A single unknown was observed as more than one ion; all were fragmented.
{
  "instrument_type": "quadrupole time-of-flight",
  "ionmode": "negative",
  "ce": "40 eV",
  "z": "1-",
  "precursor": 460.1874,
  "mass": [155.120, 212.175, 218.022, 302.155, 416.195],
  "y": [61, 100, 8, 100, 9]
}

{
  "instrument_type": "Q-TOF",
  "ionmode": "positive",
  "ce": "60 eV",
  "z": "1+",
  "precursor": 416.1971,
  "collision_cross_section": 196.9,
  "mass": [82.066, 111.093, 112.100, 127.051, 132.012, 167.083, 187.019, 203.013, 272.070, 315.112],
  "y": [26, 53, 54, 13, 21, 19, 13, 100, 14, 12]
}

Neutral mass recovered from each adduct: 415.1892 from 460.1874 as [M+HCOO]-, 415.1898 from 416.1971 as [M+H]+.
Q: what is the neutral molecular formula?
C17H29N5O5S
Which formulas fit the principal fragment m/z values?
from the [M+HCOO]- precursor, 416.195 C17H30N5O5S-; 212.175 C11H22N3O-; 155.120 C8H15N2O-
Structure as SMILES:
Cn1cc(S(=O)(=O)N2CCCN(CC(=O)NC(C)(C)C)CC2)c(=O)n(C)c1=O
